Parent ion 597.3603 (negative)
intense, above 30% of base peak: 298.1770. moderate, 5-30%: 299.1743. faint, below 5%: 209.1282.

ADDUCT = [2M-H]-
FORMULA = C14H25N3O4
RDBE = 4
GROUPS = carboxylic acid; amide; lactam; tertiary amine
SMILES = CC(C)N1CC(C(=O)N(CCN(C)C)CC(=O)O)CC1=O
INSTRUMENT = Bruker timsTOF Pro 2
COLLISION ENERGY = 20 eV
CCS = 248.2
